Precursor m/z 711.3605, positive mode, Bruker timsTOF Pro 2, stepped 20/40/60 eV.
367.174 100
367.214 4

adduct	[2M+Na]+
neutral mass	344.1848
formula	C18H24N4O3
fragments	367.174 C18H24N4NaO3+
